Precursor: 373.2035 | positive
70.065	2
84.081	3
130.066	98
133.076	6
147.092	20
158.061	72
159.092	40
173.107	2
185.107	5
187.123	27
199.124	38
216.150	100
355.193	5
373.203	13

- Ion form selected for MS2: [M+H]+
- Give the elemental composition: C23H24N4O
- Assigned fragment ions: 216.150 C13H18N3+, 199.124 C13H15N2+, 159.092 C10H11N2+, 158.061 C10H8NO+, 130.066 C9H8N+
- SMILES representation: Cc1ccc2[nH]c(C3CCCN(C(=O)Cc4c[nH]c5ccccc45)C3)nc2c1
- Name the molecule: 2-(1H-indol-3-yl)-1-[3-(5-methyl-1H-1,3-benzodiazol-2-yl)piperidin-1-yl]ethan-1-one
- Instrument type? Bruker timsTOF Pro 2
- Energy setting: 40 eV
- CCS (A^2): 184.4
